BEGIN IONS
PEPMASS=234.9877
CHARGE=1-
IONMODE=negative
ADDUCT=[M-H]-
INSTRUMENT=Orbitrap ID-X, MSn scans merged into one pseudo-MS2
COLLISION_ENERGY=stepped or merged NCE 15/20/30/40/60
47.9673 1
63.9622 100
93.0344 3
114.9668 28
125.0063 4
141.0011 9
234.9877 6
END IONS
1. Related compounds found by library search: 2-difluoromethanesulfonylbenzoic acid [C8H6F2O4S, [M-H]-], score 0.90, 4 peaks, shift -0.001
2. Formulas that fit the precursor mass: C4H11ClFN2O2PS (-0.7 ppm), C6H8F4OS2 (-1.2 ppm), C8H6F2O4S (-2.2 ppm), C11H5FO3S (+2.7 ppm); 12 CHNOPSFCl formulas within 5 ppm
3. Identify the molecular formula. C8H6F2O4S
4. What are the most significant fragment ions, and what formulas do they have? 141.0011 C6H5O2S-; 114.9668 CHF2O2S-; 63.9622 O2S-
5. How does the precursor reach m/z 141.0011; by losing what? C2F2O2
6. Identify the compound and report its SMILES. O=C(O)c1cccc(S(=O)(=O)C(F)F)c1
